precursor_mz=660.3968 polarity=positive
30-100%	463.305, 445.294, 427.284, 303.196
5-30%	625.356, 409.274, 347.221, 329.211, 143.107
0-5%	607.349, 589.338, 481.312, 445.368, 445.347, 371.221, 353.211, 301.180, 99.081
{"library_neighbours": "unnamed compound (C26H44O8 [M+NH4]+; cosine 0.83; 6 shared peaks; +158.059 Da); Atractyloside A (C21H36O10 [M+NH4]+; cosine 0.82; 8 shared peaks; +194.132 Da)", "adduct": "[M+NH4]+", "neutral_mass": "642.3615", "formula": "C33H54O12", "fragments": "463.305 C27H43O6+; 445.294 C27H41O5+; 427.284 C27H39O4+; 303.196 C19H27O3+; 143.107 C8H15O2+", "class": "Bile acids, alcohols and derivatives", "groups": "ketone, alcohol, glycoside, steroid-type tetracycle", "smiles": "CC(C)(CCC(O)C(C)(O)C1CCC2(O)C3=CC(=O)C4CC(O)C(O)CC4(C)C3CCC12C)OC1OC(CO)C(O)C(O)C1O", "reported_from": "Rhaponticum carthamoides, Pfaffia iresinoides", "instrument": "Orbitrap ID-X", "collision_energy": "NCE 15%"}
